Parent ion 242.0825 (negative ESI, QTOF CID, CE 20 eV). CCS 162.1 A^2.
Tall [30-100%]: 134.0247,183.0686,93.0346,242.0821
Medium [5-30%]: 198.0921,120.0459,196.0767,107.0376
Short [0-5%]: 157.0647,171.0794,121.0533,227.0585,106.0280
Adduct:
[M-H]-
Deduce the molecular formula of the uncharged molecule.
C14H13NO3
Detected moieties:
phenol, carbamate, benzene ring
Q: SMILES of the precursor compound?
CN(C(=O)Oc1ccccc1)c1ccc(O)cc1
Name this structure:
phenyl N-(4-hydroxyphenyl)-N-methylcarbamate
